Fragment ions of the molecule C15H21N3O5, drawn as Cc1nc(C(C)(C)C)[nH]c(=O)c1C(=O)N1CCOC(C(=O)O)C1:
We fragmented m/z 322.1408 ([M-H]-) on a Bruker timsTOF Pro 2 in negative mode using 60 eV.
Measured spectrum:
<mass_to_charge>109.0402 112.0399 122.0485 123.0556 130.0508 149.0719 165.1029 175.0753 190.0984 191.0833 204.1138 234.1251</mass_to_charge>
<i>83 44 144 136 255 68 999 66 882 71 94 66</i>
<label>"C5H5N2O-" "C5H6NO2-" "" "" "C5H8NO3-" "C8H9N2O-" "C9H13N2O-" "" "C10H12N3O-" "C10H11N2O2-" "C11H14N3O-" "C12H16N3O2-"</label>
CCS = 177.5
